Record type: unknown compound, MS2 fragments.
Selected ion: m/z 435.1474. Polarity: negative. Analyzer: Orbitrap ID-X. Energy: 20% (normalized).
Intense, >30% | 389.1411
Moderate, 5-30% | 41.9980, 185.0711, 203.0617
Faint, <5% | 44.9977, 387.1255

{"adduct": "[M+HCOO]-", "formula": "C22H19FN4O2", "groups": "amide; benzene ring; indole; pyrimidine; aryl fluoride", "smiles": "O=C(Cn1cnc(-c2ccc(F)cc2)cc1=O)NCCc1c[nH]c2ccccc12"}
